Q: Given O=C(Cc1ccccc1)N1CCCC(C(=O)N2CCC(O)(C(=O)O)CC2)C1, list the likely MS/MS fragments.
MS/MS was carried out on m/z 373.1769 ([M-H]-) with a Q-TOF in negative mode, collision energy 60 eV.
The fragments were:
127.0876:100[C6H11N2O-] 117.0344:55[C8H5O-] 98.0611:6[C5H8NO-] 144.0662:3[C6H10NO3-] 155.1182:2[C8H15N2O-] 69.0348:2[C4H5O-]
CCS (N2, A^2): 188.1
